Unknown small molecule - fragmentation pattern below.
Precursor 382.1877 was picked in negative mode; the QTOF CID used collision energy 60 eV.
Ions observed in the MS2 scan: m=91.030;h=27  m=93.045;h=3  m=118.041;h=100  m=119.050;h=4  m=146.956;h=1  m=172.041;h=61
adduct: [M+HCOO]-
formula: C19H23N5O
smiles: Cc1ccc(CNC(=O)NC(c2nnc3ccccn23)C(C)C)cc1
